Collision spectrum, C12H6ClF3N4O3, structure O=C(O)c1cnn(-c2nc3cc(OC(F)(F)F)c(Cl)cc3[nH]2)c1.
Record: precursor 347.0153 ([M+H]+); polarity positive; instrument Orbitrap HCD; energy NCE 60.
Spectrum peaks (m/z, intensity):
Ion m/z	RelativeIntensity	Ion
172.050	45
199.062	45	C10H7N4O+
207.020	58
234.989	24	C8H3ClF3N2O+
241.046	100
243.052	42	C11H7N4O3+
264.015	29
276.015	46
